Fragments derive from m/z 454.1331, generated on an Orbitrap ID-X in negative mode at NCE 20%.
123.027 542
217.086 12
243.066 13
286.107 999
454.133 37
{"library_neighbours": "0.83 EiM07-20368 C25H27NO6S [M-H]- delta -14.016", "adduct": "[M-H]-", "neutral_mass": "455.1403", "formula": "C24H25NO6S", "fragments": "286.107 C16H16NO4-; 123.027 C7H7S-", "class": "Carboxylic acids and derivatives", "name": "EiM07-29140", "smiles": "Cc1c(CCC(=O)NC(CSCc2ccccc2)C(=O)O)c(=O)oc2c(C)c(O)ccc12"}
